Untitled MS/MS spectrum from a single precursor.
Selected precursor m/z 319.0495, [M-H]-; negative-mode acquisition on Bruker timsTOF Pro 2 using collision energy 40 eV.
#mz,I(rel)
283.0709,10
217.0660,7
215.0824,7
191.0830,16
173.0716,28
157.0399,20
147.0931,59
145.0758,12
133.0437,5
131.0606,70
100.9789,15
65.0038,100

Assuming [M-H]-, what neutral mass results? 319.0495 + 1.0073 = 320.0568 Da.
Neutral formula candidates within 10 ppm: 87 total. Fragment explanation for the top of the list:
C15H13ClN2O4 +1.2 ppm, 100%
C14H13N2O5P +1.8 ppm, 97%
C11H14FN2O6P -1.8 ppm, 97%
C12H15F2N2O2PS +2.5 ppm, 97%
C9H14ClN6O3P +4.4 ppm, 98%
Formula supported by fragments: C15H13ClN2O4, +1.2 ppm, RDBE 10.
Observed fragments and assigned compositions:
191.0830 C10H11N2O2-, loss of C5HClO2
173.0716 C10H9N2O-, loss of C5H3ClO3
157.0399 C9H5N2O-, loss of C6H7ClO3
147.0931 C9H11N2-, loss of C6HClO4
131.0606 C8H7N2-, loss of C7H5ClO4
100.9789 C4H2ClO-, loss of C11H10N2O3
65.0038 C4HO-, loss of C11H11ClN2O3
Substructure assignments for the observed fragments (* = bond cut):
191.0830 *Nc1cccc(N2CCOC2=O)c1C
100.9789 *c1ccc(Cl)o1
65.0038 *c1ccc(*)o1
Identification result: 5-chloro-N-[2-methyl-3-(2-oxo-1,3-oxazolidin-3-yl)phenyl]furan-2-carboxamide (C15H13ClN2O4) with SMILES Cc1c(NC(=O)c2ccc(Cl)o2)cccc1N1CCOC1=O.
